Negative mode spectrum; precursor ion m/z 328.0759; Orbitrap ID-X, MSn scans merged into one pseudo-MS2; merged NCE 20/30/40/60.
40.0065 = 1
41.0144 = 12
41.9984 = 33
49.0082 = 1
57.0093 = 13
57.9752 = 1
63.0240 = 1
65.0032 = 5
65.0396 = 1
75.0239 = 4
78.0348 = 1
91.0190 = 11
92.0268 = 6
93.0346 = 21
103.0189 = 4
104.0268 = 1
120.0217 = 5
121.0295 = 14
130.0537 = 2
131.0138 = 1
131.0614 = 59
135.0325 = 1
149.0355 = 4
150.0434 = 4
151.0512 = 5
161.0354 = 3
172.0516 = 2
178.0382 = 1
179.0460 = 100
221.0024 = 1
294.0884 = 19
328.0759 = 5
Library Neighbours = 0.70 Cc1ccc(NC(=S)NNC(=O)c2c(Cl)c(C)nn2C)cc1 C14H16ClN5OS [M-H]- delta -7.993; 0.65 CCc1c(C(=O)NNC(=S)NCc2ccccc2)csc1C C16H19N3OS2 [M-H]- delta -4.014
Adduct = [M-H]-
Formula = C16H15N3O3S
Fragments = 179.0460 C8H7N2O3-, 93.0346 C6H5O-, 41.9984 CNO-
Diagnostic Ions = 41.9984 = cyanate
Groups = amide, aniline nitrogen, benzene ring
Smiles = C1Oc2ccc(C(=O)NNC(=S)Nc3cccc(C)c3)cc2O1
Name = 2-(1,3-benzodioxol-5-ylcarbonyl)-N-(3-methylphenyl)hydrazinecarbothioamide
